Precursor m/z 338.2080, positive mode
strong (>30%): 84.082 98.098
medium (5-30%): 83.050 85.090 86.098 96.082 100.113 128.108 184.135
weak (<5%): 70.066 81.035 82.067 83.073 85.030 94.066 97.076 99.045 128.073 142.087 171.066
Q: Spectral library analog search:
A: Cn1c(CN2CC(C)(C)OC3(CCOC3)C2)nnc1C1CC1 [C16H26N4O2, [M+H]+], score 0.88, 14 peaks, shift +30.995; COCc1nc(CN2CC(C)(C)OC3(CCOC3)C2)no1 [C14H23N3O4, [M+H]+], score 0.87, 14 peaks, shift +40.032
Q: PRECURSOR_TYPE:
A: [M+H]+
Q: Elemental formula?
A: C17H27N3O4
Q: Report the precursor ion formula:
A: C17H28N3O4+
Q: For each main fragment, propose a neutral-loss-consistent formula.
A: 184.135 C10H18NO2+; 128.108 C7H14NO+; 100.113 C6H14N+; 98.098 C6H12N+; 84.082 C5H10N+
Q: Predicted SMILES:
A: CC1(C)CN(Cc2noc(C3CCOCC3)n2)CC2(CCOC2)O1
Q: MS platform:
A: Bruker timsTOF Pro 2
Q: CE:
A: 60 eV
Q: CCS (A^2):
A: 183.8
